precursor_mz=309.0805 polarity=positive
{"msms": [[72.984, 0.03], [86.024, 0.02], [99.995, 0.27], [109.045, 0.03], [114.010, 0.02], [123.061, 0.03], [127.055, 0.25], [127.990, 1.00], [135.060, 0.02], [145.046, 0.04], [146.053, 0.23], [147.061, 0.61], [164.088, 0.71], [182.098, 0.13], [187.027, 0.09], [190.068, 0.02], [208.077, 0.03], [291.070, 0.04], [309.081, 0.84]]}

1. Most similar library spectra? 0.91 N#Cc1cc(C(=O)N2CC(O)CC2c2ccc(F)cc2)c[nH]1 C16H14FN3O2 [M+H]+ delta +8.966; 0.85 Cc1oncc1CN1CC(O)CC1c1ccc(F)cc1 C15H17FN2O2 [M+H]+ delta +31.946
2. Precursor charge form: [M+H]+
3. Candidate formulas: C12H17FO6S (+0.8 ppm), C15H14ClFN2O2 (+1.4 ppm), C7H12F4N4O5 (-3.8 ppm), C8H16F4N4S2 (-6.6 ppm), C8H19ClF2N4S2 (+8.0 ppm); 66 CHNOPSFCl formulas within 10 ppm
4. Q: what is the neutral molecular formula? C15H14ClFN2O2
5. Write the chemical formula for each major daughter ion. 164.088 C10H11FN+; 147.061 C10H8F+; 127.990 C5H3ClNO+
6. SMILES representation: O=C(c1cc(Cl)c[nH]1)N1CC(O)CC1c1cccc(F)c1
7. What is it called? 1-(4-chloro-1H-pyrrole-2-carbonyl)-5-(3-fluorophenyl)pyrrolidin-3-ol
8. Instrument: Bruker timsTOF Pro 2
9. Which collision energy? 20/40/60 eV combined
10. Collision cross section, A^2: 168.7
